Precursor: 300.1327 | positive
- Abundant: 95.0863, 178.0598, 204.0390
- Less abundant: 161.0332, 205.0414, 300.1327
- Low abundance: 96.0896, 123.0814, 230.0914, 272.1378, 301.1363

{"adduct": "[M+H]+", "candidate_formulas": "C9H22N3O6P (+2.7 ppm), C14H16F3N3O (+2.9 ppm), C12H13N9O (+3.7 ppm), C11H23ClFN3OS (+6.6 ppm), C9H17N9OS (-7.5 ppm); 32 CHNOPSFCl formulas within 10 ppm", "formula": "C14H16F3N3O", "groups": "amide; pyrimidine; trifluoromethyl", "smiles": "O=C(NCc1nccc(C(F)(F)F)n1)C(C1CC1)C1CC1", "instrument": "Bruker timsTOF Pro 2", "collision_energy": "20 eV", "ccs": "163.6"}
